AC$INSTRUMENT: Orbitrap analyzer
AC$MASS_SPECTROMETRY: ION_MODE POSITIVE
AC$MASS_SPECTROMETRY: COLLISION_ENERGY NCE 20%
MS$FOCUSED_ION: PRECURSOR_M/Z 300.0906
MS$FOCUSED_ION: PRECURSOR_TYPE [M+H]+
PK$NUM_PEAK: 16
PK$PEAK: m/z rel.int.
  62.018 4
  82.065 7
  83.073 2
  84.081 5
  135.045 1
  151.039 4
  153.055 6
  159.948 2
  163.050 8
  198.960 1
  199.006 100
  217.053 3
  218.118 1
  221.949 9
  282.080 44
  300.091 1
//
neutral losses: H2O (water) to 282.080
formula: C13H17NO5S
smiles: c1cc2c(cc1S(=O)(=O)N1CCC(C)(O)C1)OCCO2
